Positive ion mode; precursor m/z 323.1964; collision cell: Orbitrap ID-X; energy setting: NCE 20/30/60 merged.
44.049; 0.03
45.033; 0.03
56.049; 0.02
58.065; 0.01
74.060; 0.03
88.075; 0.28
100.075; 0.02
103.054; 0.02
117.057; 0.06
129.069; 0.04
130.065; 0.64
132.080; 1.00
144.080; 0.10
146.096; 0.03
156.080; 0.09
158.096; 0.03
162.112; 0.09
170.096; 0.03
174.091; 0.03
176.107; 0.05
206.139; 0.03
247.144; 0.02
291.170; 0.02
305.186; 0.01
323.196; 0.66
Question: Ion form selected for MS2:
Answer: [M+H]+
Question: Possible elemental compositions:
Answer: C17H26N2O4 (-0.4 ppm), C10H26N8O2S (-2.5 ppm), C11H27N6O3P (+2.8 ppm); 11 CHNOPSFCl formulas within 5 ppm
Question: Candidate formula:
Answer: C17H26N2O4
Question: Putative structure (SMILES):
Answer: C(O)(CN(CCO)CC(O)COC)Cn1ccc2ccccc21
Question: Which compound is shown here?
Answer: 1-[(2-HYDROXY-3-METHOXYPROPYL)(2-HYDROXYETHYL)AMINO]-3-(1H-INDOL-1-YL)PROPAN-2-OL
